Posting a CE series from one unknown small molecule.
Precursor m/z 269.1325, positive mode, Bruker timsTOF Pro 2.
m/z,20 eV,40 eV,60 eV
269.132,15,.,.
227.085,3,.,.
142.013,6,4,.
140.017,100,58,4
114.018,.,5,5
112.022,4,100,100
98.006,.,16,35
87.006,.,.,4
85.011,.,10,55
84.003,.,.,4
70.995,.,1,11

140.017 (C6H6NOS+) is most intense at low collision energy but is overtaken by 112.022 (C5H6NS+) at high collision energy.
ADDUCT	[M+H]+
FORMULA	C13H20N2O2S
SMILES	C1(OC(C)C)CC(NC(=O)CCc2cscn2)C1
